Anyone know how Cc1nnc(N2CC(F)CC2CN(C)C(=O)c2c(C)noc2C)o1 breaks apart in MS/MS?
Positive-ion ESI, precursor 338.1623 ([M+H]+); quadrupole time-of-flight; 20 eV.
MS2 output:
strong (>30%): 159.0930 [C7H12FN2O+] 338.1626 [C15H21FN5O3+]
medium (5-30%): 124.0397 [C6H6NO2+] 180.0771 [C8H10N3O2+]
weak (<5%): 139.0509 139.0868 [C7H11N2O+] 219.1137 225.1044 [C11H14FN2O2+] 318.1566 [C15H20N5O3+]
